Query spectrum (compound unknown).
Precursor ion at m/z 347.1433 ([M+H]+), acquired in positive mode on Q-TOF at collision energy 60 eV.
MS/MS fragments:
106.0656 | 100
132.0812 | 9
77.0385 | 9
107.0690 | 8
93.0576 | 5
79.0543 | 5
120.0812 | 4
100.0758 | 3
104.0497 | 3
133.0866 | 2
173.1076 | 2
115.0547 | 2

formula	C18H22N2O3S
smiles	CC(=O)NCCCN(c1ccccc1)S(=O)(=O)c1cccc(C)c1
name	N-[3-(N-phenyl-3-methylbenzenesulfonamido)propyl]acetamide
